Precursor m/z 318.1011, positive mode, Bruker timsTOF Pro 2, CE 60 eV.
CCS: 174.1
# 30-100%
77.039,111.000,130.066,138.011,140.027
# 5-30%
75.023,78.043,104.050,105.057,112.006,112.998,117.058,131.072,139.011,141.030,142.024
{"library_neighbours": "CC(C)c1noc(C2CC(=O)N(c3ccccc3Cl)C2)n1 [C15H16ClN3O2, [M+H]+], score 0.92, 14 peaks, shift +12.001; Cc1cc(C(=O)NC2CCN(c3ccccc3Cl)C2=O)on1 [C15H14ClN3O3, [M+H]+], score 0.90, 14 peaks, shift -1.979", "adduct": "[M+H-CH3OH]+", "candidate_formulas": "C17H20ClN3O3 (+2.1 ppm), C8H25ClN7O2PS (-4.6 ppm), C12H26ClF2N3S2 (-7.0 ppm), C13H24N3O4PS (-7.1 ppm); 81 CHNOPSFCl formulas within 10 ppm", "formula": "C17H20ClN3O3", "fragments": "140.027 C7H7ClN+, 138.011 C7H5ClN+, 130.066 C9H8N+, 111.000 C6H4Cl+, 77.039 C6H5+", "name": "1-(2-chlorophenyl)-4-[3-(2-methoxybutan-2-yl)-1,2,4-oxadiazol-5-yl]pyrrolidin-2-one", "smiles": "CC(CC)(OC)c1noc(C2CC(=O)N(c3ccccc3Cl)C2)n1"}
